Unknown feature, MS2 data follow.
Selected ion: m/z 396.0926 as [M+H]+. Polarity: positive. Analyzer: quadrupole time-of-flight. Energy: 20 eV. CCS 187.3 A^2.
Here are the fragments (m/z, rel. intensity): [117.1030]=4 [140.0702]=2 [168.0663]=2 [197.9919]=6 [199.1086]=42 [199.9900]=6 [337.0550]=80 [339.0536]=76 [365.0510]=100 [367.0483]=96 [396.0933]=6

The [M+H]+ assignment implies a neutral mass of 396.0926 - 1.0073 = 395.0853 Da.
Elemental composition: C17H22BrN3O3, +2.2 ppm, RDBE 8.
Going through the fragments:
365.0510 C16H18BrN2O3+, loss of methylamine (CH5N)
337.0550 C15H18BrN2O2+, loss of C2H5NO
199.1086 C9H15N2O3+, loss of C8H8BrN
197.9919 C8H9BrN+, loss of C9H14N2O3
117.1030 C5H13N2O+, loss of C12H10BrNO2
The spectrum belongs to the C17H22BrN3O3 compound CCN(CC(=O)NC)C(=O)C1CC(=O)N(c2ccc(Br)c(C)c2)C1.
